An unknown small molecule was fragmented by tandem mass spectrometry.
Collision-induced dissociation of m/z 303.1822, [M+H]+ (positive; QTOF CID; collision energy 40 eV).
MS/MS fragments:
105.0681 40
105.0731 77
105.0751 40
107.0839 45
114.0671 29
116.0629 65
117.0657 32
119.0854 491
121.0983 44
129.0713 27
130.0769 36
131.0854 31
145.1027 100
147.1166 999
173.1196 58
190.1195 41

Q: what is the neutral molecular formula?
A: C16H22N4O2
Q: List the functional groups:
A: urea, benzene ring
Q: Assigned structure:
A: Cc1cc(C)c(CCNC(=O)NCc2noc(C)n2)c(C)c1
